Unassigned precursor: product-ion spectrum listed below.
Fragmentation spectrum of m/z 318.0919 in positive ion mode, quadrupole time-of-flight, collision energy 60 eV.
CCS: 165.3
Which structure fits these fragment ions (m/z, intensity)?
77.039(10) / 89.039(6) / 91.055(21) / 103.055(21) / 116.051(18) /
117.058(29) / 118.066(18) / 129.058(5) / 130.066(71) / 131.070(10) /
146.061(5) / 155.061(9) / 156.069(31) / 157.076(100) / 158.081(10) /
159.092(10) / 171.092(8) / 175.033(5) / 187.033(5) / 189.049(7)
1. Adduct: [M+H]+
2. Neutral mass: 317.0834
3. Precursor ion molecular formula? C15H16N3O3S+
4. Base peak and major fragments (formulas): 157.076 C10H9N2+, 91.055 C7H7+, 77.039 C6H5+
5. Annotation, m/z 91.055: C7H7+
6. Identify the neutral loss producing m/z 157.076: C5H7NO3S
7. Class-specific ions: 77.039 = phenyl
8. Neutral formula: C15H15N3O3S
9. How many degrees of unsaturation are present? 10
10. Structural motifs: benzene ring, imidazole
11. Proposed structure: c1(C)cc(CS(=O)(=O)c2nccn2-c2ccccc2C)no1
